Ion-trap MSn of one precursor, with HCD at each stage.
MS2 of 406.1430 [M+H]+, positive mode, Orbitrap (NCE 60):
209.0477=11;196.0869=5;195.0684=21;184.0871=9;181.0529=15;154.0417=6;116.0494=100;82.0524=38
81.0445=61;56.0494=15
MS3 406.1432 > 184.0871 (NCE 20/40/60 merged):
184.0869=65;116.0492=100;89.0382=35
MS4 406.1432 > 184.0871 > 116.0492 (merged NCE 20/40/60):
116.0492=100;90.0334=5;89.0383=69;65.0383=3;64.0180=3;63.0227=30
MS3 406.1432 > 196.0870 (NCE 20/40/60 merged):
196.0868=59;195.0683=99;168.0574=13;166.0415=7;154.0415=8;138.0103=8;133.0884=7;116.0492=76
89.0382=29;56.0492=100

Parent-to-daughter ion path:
C22H21ClN5O+ -(C11H11ClN2O)-> C11H10N3+ -(C3H4N2)-> C8H6N+
C22H21ClN5O+ -(C10H11ClN2O)-> C12H10N3+
Elemental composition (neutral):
C22H20ClN5O
What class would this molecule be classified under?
Diazinanes / Piperazines
SMILES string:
N#Cc1ccc(Cn2cncc2CN2CCN(c3cccc(Cl)c3)C(=O)C2)cc1
